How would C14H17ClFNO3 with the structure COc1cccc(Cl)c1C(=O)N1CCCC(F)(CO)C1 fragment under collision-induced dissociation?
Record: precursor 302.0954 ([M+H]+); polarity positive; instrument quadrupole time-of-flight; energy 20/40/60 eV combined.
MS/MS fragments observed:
302.0954 ... 11
282.0888 ... 4
169.0057 ... 100
153.9822 ... 12
125.9872 ... 21
110.9999 ... 7
77.0385 ... 4
75.0229 ... 4
Ion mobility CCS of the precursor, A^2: 160.1
